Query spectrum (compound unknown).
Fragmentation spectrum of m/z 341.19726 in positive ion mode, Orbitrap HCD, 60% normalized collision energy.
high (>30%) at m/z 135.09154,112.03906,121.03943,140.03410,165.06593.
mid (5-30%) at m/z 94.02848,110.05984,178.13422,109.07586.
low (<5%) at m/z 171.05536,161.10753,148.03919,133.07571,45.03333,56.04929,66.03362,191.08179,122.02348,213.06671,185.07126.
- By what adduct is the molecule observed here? [M+H]+
- MolecularFormula: C19H24N4O2
- Output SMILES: Cc1ccnc(N2CCN(C(=O)c3cccc(OC(C)C)n3)CC2)c1
